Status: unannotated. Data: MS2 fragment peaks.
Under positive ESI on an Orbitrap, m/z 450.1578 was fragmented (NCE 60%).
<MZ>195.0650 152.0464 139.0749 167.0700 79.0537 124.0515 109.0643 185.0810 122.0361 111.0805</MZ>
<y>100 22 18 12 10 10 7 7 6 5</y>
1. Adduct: [M+H]+
2. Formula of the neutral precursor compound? C22H27NO7S
3. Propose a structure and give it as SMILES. CCOC(=O)c1c(NC(=O)c2cc(OC)c(OC)c(OC)c2)sc2c1CC(C)(C)OC2
